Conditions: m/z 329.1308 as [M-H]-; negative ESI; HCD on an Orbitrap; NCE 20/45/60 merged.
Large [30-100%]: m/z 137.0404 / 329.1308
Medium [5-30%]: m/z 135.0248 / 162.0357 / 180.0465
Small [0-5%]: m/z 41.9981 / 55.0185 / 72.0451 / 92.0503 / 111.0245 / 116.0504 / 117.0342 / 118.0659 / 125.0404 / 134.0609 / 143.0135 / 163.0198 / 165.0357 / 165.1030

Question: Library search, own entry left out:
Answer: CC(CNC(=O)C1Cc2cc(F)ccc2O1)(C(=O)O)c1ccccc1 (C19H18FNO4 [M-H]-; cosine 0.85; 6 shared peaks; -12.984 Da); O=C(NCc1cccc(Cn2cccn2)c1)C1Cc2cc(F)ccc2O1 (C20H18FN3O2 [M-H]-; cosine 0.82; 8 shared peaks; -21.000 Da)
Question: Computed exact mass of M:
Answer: 330.1380
Question: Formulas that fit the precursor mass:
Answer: C18H19FN2O3 (+0.3 ppm), C19H23O3P (-1.2 ppm), C20H23ClO2 (-1.8 ppm); 30 CHNOPSFCl formulas within 5 ppm
Question: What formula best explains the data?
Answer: C18H19FN2O3
Question: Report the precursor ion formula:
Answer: C18H18FN2O3-
Question: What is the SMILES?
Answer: O=C(NCC(CO)Cc1cccnc1)C1Cc2cc(F)ccc2O1
